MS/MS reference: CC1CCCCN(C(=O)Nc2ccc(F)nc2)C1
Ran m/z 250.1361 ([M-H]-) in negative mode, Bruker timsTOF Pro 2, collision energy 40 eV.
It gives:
m_z = { 65.9989,89.0146,109.0204,111.0367,137.0158,250.1365 };
h = { 5,5,7,7,100,2 };
ion = ["C3NO-","C5HN2-","C5H2FN2-","C5H4FN2-","C6H2FN2O-","C13H17FN3O-"]
CCS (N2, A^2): 158.3
